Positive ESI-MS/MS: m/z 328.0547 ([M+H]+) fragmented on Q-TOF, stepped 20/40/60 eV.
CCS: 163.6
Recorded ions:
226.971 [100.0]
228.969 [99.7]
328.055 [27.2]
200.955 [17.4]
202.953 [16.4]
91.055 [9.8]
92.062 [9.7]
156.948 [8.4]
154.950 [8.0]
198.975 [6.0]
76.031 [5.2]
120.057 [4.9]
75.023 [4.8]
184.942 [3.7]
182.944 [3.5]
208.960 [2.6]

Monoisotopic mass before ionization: 327.0470
Determine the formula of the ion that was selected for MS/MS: C14H19BrNO3+
Exercise: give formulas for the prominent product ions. 226.971 C9H8BrO2+, 200.955 C7H6BrO2+, 198.975 C8H8BrO+, 182.944 C7H4BrO+, 154.950 C6H4Br+, 120.057 C8H8O+, 92.062 C7H8+, 91.055 C7H7+
Telltale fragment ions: 91.055 = benzyl/tropylium
Proposed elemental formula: C14H18BrNO3
IHD? 6
What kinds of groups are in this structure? alcohol, tertiary amine, benzene ring, piperidine, aryl bromide
Candidate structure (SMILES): OC1CCN(Cc2cc3c(cc2Br)OCCO3)CC1
Identify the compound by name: 1-[(7-bromo-2,3-dihydro-1,4-benzodioxin-6-yl)methyl]piperidin-4-ol
